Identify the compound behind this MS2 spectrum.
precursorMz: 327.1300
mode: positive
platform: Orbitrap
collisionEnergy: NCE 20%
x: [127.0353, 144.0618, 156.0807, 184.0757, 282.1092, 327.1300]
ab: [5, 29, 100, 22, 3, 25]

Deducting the [M+H]+ adduct from the precursor gives 327.1300 - 1.0073 = 326.1227 Da.
28 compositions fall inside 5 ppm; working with C19H16F2N2O (-1.1 ppm; RDBE 12).
Assign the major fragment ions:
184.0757 C12H10NO+, loss of C7H7F2N
156.0807 C11H10N+, loss of C8H7F2NO
144.0618 C7H8F2N+, loss of C12H9NO
127.0353 C7H5F2+, loss of C12H12N2O
Pieces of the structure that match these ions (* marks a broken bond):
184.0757 *C(=O)Cc1cccn1-c1ccccc1
156.0807 *Cc1cccn1-c1ccccc1
144.0618 *NCc1cc(F)ccc1F
127.0353 *Cc1cc(F)ccc1F
Matched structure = N-[(2,5-DIFLUOROPHENYL)METHYL]-2-(1-PHENYL-1H-PYRROL-2-YL)ACETAMIDE, C19H16F2N2O, O=C(Cc1cccn1-c1ccccc1)NCc1cc(F)ccc1F
